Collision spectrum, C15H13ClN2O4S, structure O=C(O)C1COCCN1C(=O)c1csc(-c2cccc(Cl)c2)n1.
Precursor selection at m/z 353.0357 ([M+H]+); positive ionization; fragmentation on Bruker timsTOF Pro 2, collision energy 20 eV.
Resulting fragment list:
86.060:32 221.978:69 239.988:6 307.030:100 335.026:4 353.036:57
